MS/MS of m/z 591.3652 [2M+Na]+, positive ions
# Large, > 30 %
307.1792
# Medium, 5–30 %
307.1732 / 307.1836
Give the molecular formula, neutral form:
C18H24N2O
Which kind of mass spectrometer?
Bruker timsTOF Pro 2
Energy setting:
20 eV
Collision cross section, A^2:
236.8
